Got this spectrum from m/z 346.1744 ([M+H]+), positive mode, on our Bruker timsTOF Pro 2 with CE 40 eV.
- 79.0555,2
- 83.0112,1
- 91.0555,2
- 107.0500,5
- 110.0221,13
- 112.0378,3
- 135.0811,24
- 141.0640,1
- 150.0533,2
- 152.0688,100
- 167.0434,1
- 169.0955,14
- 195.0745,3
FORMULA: C16H22F3N3O2
FRAGMENTS: 195.0745 C7H10F3N2O+; 169.0955 C6H12F3N2+; 152.0688 C6H9F3N+; 110.0221 C3H3F3N+
NAME: 1-[(3-ethoxyphenyl)methyl]-3-[1-(2,2,2-trifluoroethyl)pyrrolidin-3-yl]urea
SMILES: CCOc1cccc(CNC(=O)NC2CCN(CC(F)(F)F)C2)c1
